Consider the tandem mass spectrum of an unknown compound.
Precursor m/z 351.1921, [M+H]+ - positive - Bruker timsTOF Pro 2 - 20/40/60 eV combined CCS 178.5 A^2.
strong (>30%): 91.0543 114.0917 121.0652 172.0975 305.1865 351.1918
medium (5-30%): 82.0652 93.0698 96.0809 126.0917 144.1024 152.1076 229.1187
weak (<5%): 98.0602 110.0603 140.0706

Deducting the [M+H]+ adduct from the precursor gives 351.1921 - 1.0073 = 350.1848 Da.
The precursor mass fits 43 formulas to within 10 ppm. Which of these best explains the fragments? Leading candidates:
C11H26N8O3S -0.1 ppm, 100%
C18H26N2O5 +1.9 ppm, 100%
C16H28F2N2O2S +2.5 ppm, 100%
C12H27N6O4P +4.8 ppm, 100%
C11H23FN8O4 +6.3 ppm, 100%
Parsimony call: C18H26N2O5 (+1.9 ppm, RDBE 7) beats C11H26N8O3S, which covers the fragments equally but needs more heteroatom kinds.
Breaking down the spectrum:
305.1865 C17H25N2O3+, loss of formic acid (or H2O + CO) (CH2O2)
172.0975 C8H14NO3+, loss of C10H13NO2
126.0917 C7H12NO+, loss of C11H15NO4
121.0652 C8H9O+, loss of C10H18N2O4
114.0917 C6H12NO+, loss of C12H15NO4
96.0809 C6H10N+, loss of C12H17NO5
91.0543 C7H7+, loss of C11H20N2O5; benzyl/tropylium
Proposed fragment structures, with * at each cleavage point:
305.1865 *C1(COC)CCCN1CC(=O)N(C)Cc1ccccc1OC
172.0975 *CN1CCCC1(COC)C(=O)O
126.0917 *CN1CCCC1(*)COC
121.0652 *Cc1ccccc1OC
The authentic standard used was 2-(methoxymethyl)-1-({[(2-methoxyphenyl)methyl](methyl)carbamoyl}methyl)pyrrolidine-2-carboxylic acid, C18H26N2O5, SMILES COCC1(C(=O)O)CCCN1CC(=O)N(C)Cc1ccccc1OC.
